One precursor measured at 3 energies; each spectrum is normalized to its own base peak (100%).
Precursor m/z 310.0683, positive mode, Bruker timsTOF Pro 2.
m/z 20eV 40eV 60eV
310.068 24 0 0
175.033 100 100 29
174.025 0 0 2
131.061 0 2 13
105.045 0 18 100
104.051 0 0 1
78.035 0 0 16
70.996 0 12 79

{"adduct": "[M+H]+", "formula": "C13H15N3O2S2", "smiles": "s1cc(CNC2CCS(=O)(=O)C2)nc1-c1ccccn1"}
